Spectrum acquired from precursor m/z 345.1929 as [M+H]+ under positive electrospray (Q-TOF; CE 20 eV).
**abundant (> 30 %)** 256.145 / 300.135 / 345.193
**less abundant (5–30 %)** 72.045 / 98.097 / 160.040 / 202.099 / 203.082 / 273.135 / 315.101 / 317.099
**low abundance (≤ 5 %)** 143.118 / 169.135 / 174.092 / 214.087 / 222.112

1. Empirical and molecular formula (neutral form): C18H24N4O3
2. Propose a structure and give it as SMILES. Cc1ccc2oc(C(=O)N3CCN(C(=O)N(C)C)CC3(C)C)cc2n1
